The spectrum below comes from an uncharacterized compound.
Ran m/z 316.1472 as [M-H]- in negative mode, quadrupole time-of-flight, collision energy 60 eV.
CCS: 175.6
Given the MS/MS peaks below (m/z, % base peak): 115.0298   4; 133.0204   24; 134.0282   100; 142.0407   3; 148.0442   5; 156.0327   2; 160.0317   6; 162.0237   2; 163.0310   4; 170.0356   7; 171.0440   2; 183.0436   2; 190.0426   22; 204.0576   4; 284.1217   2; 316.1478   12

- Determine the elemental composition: C17H20FN3O2
- Assigned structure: C1CN(C(=O)c2cc3[nH]cnc3cc2F)CC2(CCCCC2)O1
